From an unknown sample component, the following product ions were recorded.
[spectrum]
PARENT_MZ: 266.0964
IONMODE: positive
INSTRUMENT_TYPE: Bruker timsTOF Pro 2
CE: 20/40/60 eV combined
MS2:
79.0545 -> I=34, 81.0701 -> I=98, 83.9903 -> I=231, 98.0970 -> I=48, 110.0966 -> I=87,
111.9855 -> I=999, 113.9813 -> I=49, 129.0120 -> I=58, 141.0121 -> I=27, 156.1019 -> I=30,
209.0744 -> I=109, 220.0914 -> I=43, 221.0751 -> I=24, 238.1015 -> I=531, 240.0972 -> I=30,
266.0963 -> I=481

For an [M+H]+ ion, the uncharged species has mass 266.0964 - 1.0073 = 265.0891 Da.
A 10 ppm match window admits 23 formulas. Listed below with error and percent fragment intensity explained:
C9H16FN3O3S -2.0 ppm, 94%
C12H15N3O2S +2.4 ppm, 97%
C10H20NO3PS -3.9 ppm, 64%
C7H16ClN7S +5.6 ppm, 71%
The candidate C12H15N3O2S wins on explained fragment intensity; error +2.4 ppm, RDBE 7.
Peak-by-peak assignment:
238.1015 C11H16N3OS+, loss of carbon monoxide (CO)
209.0744 C10H13N2OS+, loss of C2H3NO
129.0120 C4H5N2OS+, loss of C8H11NO
111.9855 C4H2NOS+, loss of C8H14N2O
110.0966 C7H12N+, loss of C5H4N2O2S
83.9903 C3H2NS+, loss of C9H14N2O2
81.0701 C6H9+, loss of C6H7N3O2S
Structural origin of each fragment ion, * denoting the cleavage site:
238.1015 *CN(C(=O)c1cscn1)C1CCCCC1N*
209.0744 *C1CCCCC1N(*)C(=O)c1cscn1
129.0120 *N(*)C(=O)c1cscn1
111.9855 *C(=O)c1cscn1
The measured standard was 4-(1,3-thiazole-4-carbonyl)-decahydroquinoxalin-2-one (C12H15N3O2S), SMILES O=C1CN(C(=O)c2cscn2)C2CCCCC2N1.
